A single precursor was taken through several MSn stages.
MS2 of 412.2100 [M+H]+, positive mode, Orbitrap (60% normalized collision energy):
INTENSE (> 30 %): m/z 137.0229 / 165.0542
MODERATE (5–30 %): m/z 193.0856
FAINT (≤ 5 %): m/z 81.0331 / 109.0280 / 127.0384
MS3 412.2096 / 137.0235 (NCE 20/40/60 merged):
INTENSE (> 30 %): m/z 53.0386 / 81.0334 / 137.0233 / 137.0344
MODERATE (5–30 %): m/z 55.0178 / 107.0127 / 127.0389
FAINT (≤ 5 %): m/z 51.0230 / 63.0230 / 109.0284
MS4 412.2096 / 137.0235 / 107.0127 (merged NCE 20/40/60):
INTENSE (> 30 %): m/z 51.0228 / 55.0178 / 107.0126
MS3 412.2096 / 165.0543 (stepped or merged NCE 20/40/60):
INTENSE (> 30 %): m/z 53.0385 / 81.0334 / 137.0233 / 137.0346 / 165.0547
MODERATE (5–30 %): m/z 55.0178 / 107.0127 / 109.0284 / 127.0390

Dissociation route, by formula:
C20H26N7O3+, minus C11H17N7 gives C9H9O3+
Q: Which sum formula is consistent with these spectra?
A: C20H25N7O3
Q: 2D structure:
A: CCOc1ccc(C(=O)N2CCN(c3ncnc4c3nnn4C)CC2)cc1OCC
